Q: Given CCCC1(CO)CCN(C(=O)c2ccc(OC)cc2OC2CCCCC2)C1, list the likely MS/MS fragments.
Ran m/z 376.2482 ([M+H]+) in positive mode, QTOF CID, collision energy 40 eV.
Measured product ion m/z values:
tall (>30%): 144.1389 [C8H18NO+] 151.0393 [C8H7O3+] | medium (5-30%): 126.1283 [C8H16N+] 294.1709 [C16H24NO4+]
CCS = 197.9
